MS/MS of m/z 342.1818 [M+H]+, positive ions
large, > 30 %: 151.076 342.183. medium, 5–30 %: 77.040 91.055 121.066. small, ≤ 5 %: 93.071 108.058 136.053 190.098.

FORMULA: C19H23N3O3
GROUPS: amide; methoxy; tertiary amine; benzene ring; pyridine; pyrrolidine
SMILES: COc1cc(CN2CCC(NC(=O)c3cccnc3)C2)cc(OC)c1
INSTRUMENT: Bruker timsTOF Pro 2
COLLISION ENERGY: stepped 20/40/60 eV
CCS: 187.3
